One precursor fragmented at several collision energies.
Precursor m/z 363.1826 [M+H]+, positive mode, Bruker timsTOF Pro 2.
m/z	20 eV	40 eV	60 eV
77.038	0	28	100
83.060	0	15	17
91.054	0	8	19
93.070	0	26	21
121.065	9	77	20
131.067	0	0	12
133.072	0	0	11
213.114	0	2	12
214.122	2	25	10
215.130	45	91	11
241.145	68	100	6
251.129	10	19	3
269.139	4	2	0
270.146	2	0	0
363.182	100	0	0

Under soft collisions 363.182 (C21H23N4O2+) leads; under hard collisions 77.038 (C6H5+) leads.
Q: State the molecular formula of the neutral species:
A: C21H22N4O2
Q: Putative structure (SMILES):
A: Cc1ccc(NC(=O)C(C)Oc2ccccc2)c(-c2nc(C3CC3)n[nH]2)c1
